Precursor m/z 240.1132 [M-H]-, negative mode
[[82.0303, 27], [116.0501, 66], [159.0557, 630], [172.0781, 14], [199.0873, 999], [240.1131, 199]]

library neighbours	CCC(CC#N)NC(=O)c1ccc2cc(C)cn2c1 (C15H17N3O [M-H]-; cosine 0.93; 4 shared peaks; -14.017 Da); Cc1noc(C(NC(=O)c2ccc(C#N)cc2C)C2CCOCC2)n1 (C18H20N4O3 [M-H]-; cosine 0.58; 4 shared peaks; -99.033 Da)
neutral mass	241.1215
formula	C14H15N3O
fragments	199.0873 C12H11N2O-, 159.0557 C9H7N2O-, 116.0501 C8H6N-
groups	amide, nitrile, pyridine
smiles	CCC(CC#N)NC(=O)c1cc2ccccn2c1
instrument	Bruker timsTOF Pro 2
collision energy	20 eV
ccs	160.5
